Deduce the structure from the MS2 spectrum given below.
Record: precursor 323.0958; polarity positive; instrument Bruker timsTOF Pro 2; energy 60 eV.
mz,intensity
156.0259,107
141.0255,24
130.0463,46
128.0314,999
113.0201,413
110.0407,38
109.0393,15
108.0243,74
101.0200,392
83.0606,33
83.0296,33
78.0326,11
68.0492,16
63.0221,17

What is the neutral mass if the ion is [M+H]+? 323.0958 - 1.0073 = 322.0885 Da.
Formula: C14H12F2N4O3, +2.4 ppm, RDBE 10 (one of 70 candidates at 10 ppm).
Product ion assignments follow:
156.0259 C7H4F2NO+, loss of C7H9N3O2
130.0463 C6H6F2N+, loss of C8H7N3O3
128.0314 C6H4F2N+, loss of C8H9N3O3
113.0201 C6H3F2+, loss of C8H10N4O3
108.0243 C6H3FN+, loss of C8H10FN3O3
All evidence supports C14H12F2N4O3 with the connectivity O=C(NCc1nc(C2CC2)no1)C(=O)Nc1cc(F)cc(F)c1.
